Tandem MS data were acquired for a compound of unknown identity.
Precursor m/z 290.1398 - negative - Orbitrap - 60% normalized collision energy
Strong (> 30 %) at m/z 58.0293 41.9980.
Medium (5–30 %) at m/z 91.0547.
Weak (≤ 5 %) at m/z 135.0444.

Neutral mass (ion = [M-H]-): 290.1398 + 1.0073 = 291.1471 Da.
Q: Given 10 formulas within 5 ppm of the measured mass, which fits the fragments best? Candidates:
C16H21NO4 +0.1 ppm, 99%
C9H21N7O2S -2.3 ppm, 100%
C11H22ClN5O2 +3.0 ppm, 100%
C10H22N5O3P +3.6 ppm, 100%
C13H22FNO5 -3.9 ppm, 99%
Parsimony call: C16H21NO4 (+0.1 ppm, RDBE 7) beats C9H21N7O2S, which covers the fragments equally but needs more heteroatom kinds.
Diagnostic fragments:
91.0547 C7H7-, loss of C9H13NO4
58.0293 C2H4NO-, loss of C14H16O3
41.9980 CNO-, loss of C15H20O3; cyanate
Fragments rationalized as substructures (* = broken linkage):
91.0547 *Cc1cccc(*)c1
Compound: O=C(CC1CCCCO1)NCCc1cccc(C(=O)O)c1; Formula: C16H21NO4
